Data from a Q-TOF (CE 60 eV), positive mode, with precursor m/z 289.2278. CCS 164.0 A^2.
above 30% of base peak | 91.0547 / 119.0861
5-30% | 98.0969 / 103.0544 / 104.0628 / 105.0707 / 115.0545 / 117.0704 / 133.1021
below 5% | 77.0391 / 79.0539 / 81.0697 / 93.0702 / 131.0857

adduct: [M+H]+
candidate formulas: C18H28N2O (+1.2 ppm), C15H29FN2O2 (-2.7 ppm), C17H33ClO (-5.1 ppm); 5 CHNOPSFCl formulas within 10 ppm
formula: C18H28N2O
fragments: 133.1021 C10H13+; 119.0861 C9H11+; 117.0704 C9H9+; 105.0707 C8H9+; 104.0628 C8H8+; 103.0544 C8H7+; 98.0969 C6H12N+; 91.0547 C7H7+
diagnostic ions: 91.0547 = benzyl/tropylium; 77.0391 = phenyl
smiles: c1(C)ccc(CCC(=O)N2CCCC(CNC)C2)c(C)c1
